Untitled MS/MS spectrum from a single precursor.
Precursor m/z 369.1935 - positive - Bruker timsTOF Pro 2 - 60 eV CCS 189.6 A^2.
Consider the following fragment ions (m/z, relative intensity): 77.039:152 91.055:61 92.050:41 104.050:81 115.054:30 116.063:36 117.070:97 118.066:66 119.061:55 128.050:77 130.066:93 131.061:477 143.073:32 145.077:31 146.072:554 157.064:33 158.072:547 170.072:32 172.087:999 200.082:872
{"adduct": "[M+H]+", "formula": "C20H24N4O3", "smiles": "O=C(O)C1CC2CCCCC2N1C(=O)CCc1nncn1-c1ccccc1"}
